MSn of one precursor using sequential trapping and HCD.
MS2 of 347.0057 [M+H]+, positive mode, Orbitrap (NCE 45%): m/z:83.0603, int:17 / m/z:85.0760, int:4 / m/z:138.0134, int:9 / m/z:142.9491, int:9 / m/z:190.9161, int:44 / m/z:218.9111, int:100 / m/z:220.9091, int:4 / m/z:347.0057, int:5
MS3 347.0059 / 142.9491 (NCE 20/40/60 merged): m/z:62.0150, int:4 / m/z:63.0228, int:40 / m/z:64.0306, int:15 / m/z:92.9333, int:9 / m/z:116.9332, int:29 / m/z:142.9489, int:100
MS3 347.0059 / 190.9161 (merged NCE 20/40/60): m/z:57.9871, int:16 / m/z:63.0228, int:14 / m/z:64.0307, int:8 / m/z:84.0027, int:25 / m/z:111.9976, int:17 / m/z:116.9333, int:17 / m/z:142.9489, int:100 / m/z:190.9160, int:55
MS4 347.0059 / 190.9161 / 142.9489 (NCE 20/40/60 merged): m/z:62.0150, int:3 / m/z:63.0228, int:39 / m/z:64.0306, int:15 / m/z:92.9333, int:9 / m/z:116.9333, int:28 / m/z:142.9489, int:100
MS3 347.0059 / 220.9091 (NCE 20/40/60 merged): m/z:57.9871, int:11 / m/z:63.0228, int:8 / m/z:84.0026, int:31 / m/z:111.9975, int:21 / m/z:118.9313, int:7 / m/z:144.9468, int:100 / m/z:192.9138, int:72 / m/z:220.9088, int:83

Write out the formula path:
C12H16BrN2O3S+, minus C7H12N2O3S gives C5H4Br+
C12H16BrN2O3S+, minus C7H12N2O2 gives C5H4BrOS+, minus OS gives C5H4Br+
Composition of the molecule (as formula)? C12H15BrN2O3S. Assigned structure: CCOc1ccc(Br)cc1S(=O)(=O)N1CCN=C1C.
